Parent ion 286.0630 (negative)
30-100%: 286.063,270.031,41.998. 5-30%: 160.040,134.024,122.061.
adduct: [M-H]-
neutral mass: 287.0713
formula: C16H14ClNO2
diagnostic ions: 41.998 = cyanate
smiles: COc1cccc(NC(=O)C=Cc2ccc(Cl)cc2)c1
instrument: Orbitrap ID-X
collision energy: NCE 30%
